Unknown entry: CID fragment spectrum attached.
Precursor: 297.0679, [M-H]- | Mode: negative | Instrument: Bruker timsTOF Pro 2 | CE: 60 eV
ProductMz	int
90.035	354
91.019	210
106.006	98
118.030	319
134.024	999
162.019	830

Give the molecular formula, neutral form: C16H11FN2O3
Functional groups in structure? lactam, nitrile, benzene ring, aryl fluoride
Give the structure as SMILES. N#Cc1cc(COc2cccc3c2NC(=O)CO3)ccc1F
